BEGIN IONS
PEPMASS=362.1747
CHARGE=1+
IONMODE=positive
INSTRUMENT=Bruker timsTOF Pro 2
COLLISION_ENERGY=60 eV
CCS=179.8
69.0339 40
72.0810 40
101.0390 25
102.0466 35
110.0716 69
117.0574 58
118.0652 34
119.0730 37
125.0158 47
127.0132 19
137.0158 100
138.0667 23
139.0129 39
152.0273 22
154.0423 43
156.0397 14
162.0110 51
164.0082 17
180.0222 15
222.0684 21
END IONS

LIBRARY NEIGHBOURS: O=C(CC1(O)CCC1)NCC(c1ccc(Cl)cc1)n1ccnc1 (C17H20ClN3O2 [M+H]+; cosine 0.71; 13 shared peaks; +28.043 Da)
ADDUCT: [M+H]+
CANDIDATE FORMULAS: C18H24ClN5O (+1.3 ppm), C13H29FNO7P (+2.4 ppm), C18H26F3NOS (-3.6 ppm), C17H29FNO2PS (+9.3 ppm); 61 CHNOPSFCl formulas within 10 ppm
FORMULA: C18H24ClN5O
FRAGMENTS: 162.0110 C9H5ClN+, 137.0158 C8H6Cl+, 125.0158 C7H6Cl+, 117.0574 C8H7N+, 110.0716 C5H8N3+
RDBE: 9
GROUPS: amide; tertiary amine; benzene ring; pyrrolidine; aryl chloride
SMILES: O=C(CCCn1cncn1)NCC(c1ccccc1Cl)N1CCCC1
